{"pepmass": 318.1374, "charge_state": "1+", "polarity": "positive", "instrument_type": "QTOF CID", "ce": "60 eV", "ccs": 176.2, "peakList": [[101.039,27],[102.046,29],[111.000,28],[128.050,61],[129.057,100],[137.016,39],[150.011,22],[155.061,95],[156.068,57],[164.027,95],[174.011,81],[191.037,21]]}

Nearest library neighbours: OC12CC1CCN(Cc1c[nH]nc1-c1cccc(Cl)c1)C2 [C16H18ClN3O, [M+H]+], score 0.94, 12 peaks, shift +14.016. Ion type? [M+H]+. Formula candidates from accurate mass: C14H23NO5S (+1.4 ppm), C17H20ClN3O (+2.0 ppm), C12H25F2NO2S2 (+2.0 ppm), C11H24FNO6S (-2.2 ppm), C7H18ClF2N9O (+3.3 ppm); 42 CHNOPSFCl formulas within 10 ppm. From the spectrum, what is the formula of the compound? C17H20ClN3O. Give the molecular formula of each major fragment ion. 191.037 C10H8ClN2+, 174.011 C10H5ClN+, 156.068 C10H8N2+, 155.061 C10H7N2+, 128.050 C9H6N+, 111.000 C6H4Cl+. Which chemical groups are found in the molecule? tertiary amine, benzene ring, pyrazole, aryl chloride. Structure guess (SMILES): Clc1cccc(-c2n[nH]cc2CN2CC(C3CCOC3)C2)c1. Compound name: 3-(3-chlorophenyl)-4-{[3-(oxolan-3-yl)azetidin-1-yl]methyl}-1H-pyrazole.
